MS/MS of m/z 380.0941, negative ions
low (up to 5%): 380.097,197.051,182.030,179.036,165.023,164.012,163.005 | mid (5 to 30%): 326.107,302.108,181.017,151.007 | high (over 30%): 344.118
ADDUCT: [M+Cl]-
FORMULA: C18H20ClN3O2
PRECURSOR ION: C18H20Cl2N3O2-
SMILES: N(C(C)=O)c1ccc(Cl)cc1NCC(=O)NC(C)c1ccccc1
INSTRUMENT: Bruker timsTOF Pro 2
COLLISION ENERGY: 20/40/60 eV combined
CCS: 265.6
